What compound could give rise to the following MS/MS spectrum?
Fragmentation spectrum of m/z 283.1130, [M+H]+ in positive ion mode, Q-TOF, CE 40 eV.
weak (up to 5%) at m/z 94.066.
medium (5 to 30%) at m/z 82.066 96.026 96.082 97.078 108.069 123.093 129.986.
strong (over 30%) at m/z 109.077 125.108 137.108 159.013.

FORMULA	C13H16ClFN4
SMILES	CCn1nc(C)c(CNc2ncc(F)cc2Cl)c1C
